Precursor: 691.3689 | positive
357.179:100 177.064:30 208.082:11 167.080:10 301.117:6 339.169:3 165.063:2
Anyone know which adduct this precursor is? [2M+Na]+
Predicted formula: C18H26N2O4
Ion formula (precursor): C36H52N4NaO8+
SMILES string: COC1CC(C(N)=O)N(C(=O)COc2ccccc2C(C)(C)C)C1
Instrument: Bruker timsTOF Pro 2
Collision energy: 60 eV
CCS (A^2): 260.9
